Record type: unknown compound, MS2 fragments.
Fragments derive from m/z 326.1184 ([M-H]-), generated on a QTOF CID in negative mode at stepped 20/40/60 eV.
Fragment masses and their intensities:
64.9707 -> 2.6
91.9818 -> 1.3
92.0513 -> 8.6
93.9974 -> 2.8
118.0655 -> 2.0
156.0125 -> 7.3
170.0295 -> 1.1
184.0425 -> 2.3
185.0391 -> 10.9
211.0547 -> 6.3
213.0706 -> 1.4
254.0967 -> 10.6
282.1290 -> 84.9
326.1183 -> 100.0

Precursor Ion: C14H20N3O4S-
Fragments: 282.1290 C13H20N3O2S-; 254.0967 C11H16N3O2S-; 211.0547 C9H11N2O2S-; 185.0391 C7H9N2O2S-; 156.0125 C6H6NO2S-; 92.0513 C6H6N-
Neutral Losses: CO2 (carbon dioxide) to 282.1290
Formula: C14H21N3O4S
Smiles: CNS(=O)(=O)c1ccccc1N1CCN(C(C)C(=O)O)CC1
